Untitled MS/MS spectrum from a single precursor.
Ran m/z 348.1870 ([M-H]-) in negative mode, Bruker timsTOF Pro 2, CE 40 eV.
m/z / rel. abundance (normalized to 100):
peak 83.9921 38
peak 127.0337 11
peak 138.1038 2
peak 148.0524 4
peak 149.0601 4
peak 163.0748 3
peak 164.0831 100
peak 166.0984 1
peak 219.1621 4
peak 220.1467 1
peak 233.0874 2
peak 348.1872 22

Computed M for [M-H]-: 348.1870 + 1.0073 = 349.1943
29 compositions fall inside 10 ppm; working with C17H27N5OS (+1.8 ppm; RDBE 7).
The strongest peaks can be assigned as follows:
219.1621 C12H19N4-, loss of C5H7NOS
164.0831 C8H10N3O-, loss of C9H16N2S
163.0748 C8H9N3O-, loss of C9H17N2S
127.0337 C5H7N2S-, loss of C12H19N3O
83.9921 C3H2NS-, loss of C14H24N4O
Taken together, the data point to 1-(1,3-di-tert-butyl-1H-pyrazol-5-yl)-3-methyl-3-[(1,3-thiazol-2-yl)methyl]urea (C17H27N5OS; CN(Cc1nccs1)C(=O)Nc1cc(C(C)(C)C)nn1C(C)(C)C).
